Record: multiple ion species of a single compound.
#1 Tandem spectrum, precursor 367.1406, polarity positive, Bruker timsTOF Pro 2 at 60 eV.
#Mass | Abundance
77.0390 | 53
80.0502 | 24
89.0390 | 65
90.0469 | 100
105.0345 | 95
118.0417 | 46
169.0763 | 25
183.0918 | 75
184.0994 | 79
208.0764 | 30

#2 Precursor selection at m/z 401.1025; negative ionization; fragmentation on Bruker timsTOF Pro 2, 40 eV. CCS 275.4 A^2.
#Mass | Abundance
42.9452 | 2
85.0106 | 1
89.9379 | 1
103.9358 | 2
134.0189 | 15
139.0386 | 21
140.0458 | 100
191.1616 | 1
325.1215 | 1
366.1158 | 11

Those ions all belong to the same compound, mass 366.1333 from 367.1406 as [M+H]+; 366.1331 from 401.1025 as [M+Cl]-.
{"formula": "C19H18N4O4", "fragments": "from the [M+Cl]- precursor, 140.0458 C5H6N3O2-", "smiles": "Cc1nn(Cc2ccc(C(=O)Nc3ccccc3O)cc2)c(C)c1[N+](=O)[O-]"}
